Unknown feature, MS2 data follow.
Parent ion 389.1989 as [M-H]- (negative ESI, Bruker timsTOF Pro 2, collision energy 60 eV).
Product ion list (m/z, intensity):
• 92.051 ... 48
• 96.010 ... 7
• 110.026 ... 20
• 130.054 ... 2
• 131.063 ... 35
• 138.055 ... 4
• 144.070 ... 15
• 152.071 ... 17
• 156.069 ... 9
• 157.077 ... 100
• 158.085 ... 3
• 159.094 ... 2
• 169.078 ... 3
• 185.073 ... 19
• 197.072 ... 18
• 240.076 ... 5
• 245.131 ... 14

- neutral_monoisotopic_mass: 390.2056
- Best-fit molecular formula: C23H26N4O2
- Top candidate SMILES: CCN(C(=O)CCc1nc2c(C)cccc2[nH]1)C1CCN(c2ccccc2)C1=O
